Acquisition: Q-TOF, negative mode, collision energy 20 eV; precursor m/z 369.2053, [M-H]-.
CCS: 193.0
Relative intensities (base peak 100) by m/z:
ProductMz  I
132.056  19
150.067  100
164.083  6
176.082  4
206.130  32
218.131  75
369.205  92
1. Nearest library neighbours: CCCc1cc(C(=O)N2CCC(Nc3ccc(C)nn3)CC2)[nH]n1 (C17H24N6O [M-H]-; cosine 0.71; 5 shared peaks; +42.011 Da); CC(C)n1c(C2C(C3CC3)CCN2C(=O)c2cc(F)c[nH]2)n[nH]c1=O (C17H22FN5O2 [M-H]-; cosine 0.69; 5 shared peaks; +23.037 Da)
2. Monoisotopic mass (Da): 370.2117
3. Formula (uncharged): C19H26N6O2
4. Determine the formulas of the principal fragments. 218.131 C12H16N3O-; 206.130 C11H16N3O-; 150.067 C7H8N3O-
5. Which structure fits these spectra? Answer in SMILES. CNc1ncccc1C(=O)N1CCC(C2CC2)C1c1n[nH]c(=O)n1C(C)C
